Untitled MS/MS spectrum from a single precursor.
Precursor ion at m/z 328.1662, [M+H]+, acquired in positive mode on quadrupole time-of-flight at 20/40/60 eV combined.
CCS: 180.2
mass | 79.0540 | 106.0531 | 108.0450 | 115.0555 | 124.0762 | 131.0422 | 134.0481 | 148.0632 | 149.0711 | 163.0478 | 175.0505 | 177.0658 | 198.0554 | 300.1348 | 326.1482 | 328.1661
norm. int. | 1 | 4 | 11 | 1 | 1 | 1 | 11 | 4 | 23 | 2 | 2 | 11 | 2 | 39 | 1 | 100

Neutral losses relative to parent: C2H4 (ethylene) to 300.1348
State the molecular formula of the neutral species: C18H21N3O3
Propose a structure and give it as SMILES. COc1ccn2c(C(=O)N3CC4(CCC4)C4COCC43)cnc2c1
Known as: 1'-{7-methoxyimidazo[1,2-a]pyridine-3-carbonyl}-hexahydrospiro[cyclobutane-1,3'-furo[3,4-b]pyrrole]
